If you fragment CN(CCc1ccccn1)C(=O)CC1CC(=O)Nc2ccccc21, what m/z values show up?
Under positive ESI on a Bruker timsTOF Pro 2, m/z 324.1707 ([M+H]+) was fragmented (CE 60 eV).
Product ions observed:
# ABUNDANT (over 30%)
106.066, 128.050, 146.061
# LESS ABUNDANT (5 to 30%)
78.035, 94.066, 101.039
# LOW ABUNDANCE (up to 5%)
77.039, 118.066
CCS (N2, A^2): 170.5
